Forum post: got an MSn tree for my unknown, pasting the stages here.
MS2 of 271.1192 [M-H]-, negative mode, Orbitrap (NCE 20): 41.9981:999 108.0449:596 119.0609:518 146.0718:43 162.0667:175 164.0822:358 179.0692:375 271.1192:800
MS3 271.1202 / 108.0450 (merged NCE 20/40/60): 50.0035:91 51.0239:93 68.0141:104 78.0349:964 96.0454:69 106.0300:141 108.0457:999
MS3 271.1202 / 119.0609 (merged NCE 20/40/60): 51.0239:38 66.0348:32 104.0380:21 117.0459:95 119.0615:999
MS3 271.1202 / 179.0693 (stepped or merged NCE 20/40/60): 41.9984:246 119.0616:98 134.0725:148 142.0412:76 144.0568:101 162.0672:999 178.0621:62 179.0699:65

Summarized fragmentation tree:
C14H15N4O2-, minus C8H9N3O gives C6H6NO-
C14H15N4O2-, minus C7H8N2O2 gives C7H7N2-
C14H15N4O2-, minus C6H6N gives C8H9N3O2-
{"formula": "C14H16N4O2", "smiles": "O=C(NOCc1cccnc1)C1CCCc2cn[nH]c21"}
